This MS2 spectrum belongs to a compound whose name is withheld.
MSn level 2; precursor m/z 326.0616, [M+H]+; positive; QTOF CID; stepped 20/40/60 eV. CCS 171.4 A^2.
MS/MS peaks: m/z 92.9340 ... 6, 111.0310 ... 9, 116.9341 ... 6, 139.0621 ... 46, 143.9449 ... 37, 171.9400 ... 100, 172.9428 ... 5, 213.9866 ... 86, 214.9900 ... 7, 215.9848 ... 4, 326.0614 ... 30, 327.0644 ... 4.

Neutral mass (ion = [M+H]+): 326.0616 - 1.0073 = 325.0543 Da.
The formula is C12H16BrN5O (+1.5 ppm, RDBE 7).
MS2 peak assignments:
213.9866 C8H9BrNO+, loss of C4H8N4
171.9400 C5H3BrNO+, loss of C7H14N4
143.9449 C4H3BrN+, loss of C8H14N4O
139.0621 C5H7N4O+, loss of C7H10BrN
111.0310 C3H3N4O+, loss of C9H14BrN
The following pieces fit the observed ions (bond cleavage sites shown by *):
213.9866 *C(=O)c1cc(Br)cn1C(C)C
171.9400 *C(=O)c1cc(Br)cn1*
143.9449 *c1cc(Br)cn1*
139.0621 *C(=O)Nc1nncn1CC
Conclusion: 4-bromo-N-(4-ethyl-4H-1,2,4-triazol-3-yl)-1-(propan-2-yl)-1H-pyrrole-2-carboxamide, C12H16BrN5O, CC(C)n1cc(Br)cc1C(=O)Nc1nncn1CC.
